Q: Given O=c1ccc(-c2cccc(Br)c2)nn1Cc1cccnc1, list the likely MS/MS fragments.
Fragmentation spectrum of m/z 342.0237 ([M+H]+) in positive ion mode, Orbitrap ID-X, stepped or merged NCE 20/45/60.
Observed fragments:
S (over 30%)	92.0493 [C6H6N+],93.0572 [C6H7N+],342.0235 [C16H13BrN3O+]
M (5 to 30%)	65.0385,79.0415 [C5H5N+],129.0572,235.9707,324.0133 [C16H11BrN3+]
W (up to 5%)	80.0129 [C4H2NO+],107.0602,110.0599,157.0522,207.9758
